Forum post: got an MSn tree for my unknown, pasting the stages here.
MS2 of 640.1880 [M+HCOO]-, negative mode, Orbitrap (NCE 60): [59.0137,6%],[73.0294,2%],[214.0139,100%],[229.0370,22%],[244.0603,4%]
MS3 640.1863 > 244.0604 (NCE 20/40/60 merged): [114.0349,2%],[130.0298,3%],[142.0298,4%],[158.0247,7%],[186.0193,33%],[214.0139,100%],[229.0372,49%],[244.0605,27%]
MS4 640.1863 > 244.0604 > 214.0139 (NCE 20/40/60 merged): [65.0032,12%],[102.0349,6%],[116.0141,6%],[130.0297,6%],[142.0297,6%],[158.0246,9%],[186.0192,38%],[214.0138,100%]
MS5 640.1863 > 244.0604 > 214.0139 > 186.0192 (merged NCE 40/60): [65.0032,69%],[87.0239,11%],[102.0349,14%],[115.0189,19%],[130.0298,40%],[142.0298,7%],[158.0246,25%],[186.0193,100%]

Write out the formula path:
C28H34NO16- -(C15H24O12)-> C13H10NO4- -(C2H6)-> C11H4NO4- -(CO)-> C10H4NO3-
1. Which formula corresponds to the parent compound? C27H33NO14
2. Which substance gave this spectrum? Haplosidine
3. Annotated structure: COc1c2ccoc2nc2c(OC)c(OC3OC(C)C(O)C(OC4OC(CO)C(O)C(O)C4O)C3OC(C)=O)ccc12
